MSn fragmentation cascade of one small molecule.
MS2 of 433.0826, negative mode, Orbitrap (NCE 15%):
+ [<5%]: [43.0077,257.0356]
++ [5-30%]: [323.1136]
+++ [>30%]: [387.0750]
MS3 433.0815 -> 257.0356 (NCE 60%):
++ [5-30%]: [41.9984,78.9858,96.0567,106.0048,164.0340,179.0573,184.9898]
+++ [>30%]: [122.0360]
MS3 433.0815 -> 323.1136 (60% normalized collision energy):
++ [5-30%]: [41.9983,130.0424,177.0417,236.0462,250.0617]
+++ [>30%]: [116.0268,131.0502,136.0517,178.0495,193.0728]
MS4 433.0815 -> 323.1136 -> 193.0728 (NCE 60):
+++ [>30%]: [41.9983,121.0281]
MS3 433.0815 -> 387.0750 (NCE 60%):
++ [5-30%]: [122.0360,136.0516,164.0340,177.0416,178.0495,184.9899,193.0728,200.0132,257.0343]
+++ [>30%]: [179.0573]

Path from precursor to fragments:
C18H17N4O7S- -(CH2O2)-> C17H15N4O5S-
{"adduct": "[M+HCOO]-", "formula": "C17H16N4O5S", "smiles": "Cn1c(=O)c2c(nc(S(C)(=O)=O)n2C)n(CC#Cc2cccc(O)c2)c1=O"}
